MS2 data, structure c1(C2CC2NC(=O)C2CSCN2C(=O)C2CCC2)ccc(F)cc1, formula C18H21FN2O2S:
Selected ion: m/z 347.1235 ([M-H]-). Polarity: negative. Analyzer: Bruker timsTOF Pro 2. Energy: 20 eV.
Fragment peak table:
+++ over 30%: 124.077 [C7H10NO-]	232.115	236.056 [C12H11FNOS-]	301.137 [C17H18FN2O2-]	347.125 [C18H20FN2O2S-]
++ 5 to 30%: 142.033 [C6H8NOS-]	176.052 [C10H7FNO-]	202.068 [C12H9FNO-]	219.094 [C12H12FN2O-]	265.082 [C13H14FN2OS-]	273.141 [C16H18FN2O-]	283.126 [C17H19N2S-]
+ up to 5%: 98.061 [C5H8NO-]	115.022 [C5H7OS-]	150.056 [C8H8NO2-]	150.072 [C9H9FN-]	231.094 [C13H12FN2O-]	274.127
